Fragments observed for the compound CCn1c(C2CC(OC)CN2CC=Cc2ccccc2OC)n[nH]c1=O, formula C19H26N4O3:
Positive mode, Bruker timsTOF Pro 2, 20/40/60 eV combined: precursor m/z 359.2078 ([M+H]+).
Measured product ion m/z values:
147.081 999
91.055 229
115.055 113
117.070 77
107.050 74
132.058 59
131.050 42
119.086 38
104.063 32
116.062 27
Collision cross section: 188.0
